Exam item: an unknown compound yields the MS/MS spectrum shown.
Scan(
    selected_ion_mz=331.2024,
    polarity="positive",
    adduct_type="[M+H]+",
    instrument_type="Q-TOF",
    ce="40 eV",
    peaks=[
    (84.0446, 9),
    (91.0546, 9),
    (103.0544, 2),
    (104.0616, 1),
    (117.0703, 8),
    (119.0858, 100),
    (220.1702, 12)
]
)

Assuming [M+H]+, what neutral mass results? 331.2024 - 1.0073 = 330.1951 Da.
Taking C19H26N2O3 from the 26 candidates at 10 ppm (+2.4 ppm error, RDBE 8).
Sub-formulas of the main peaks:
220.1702 C14H22NO+, loss of C5H5NO2
119.0858 C9H11+, loss of C10H16N2O3
117.0703 C9H9+, loss of C10H18N2O3
91.0546 C7H7+, loss of C12H20N2O3; benzyl/tropylium
84.0446 C4H6NO+, loss of C15H21NO2
Interpreted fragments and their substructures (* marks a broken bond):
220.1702 *N(CCc1ccc(C)cc1)CC1CCCO1
119.0858 *CCc1ccc(C)cc1
117.0703 *CCc1ccc(C)cc1
91.0546 *c1ccc(C)cc1
So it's Cc1ccc(CCN(CC2CCCO2)C(=O)C2CCC(=O)N2)cc1, which fits C19H26N2O3.
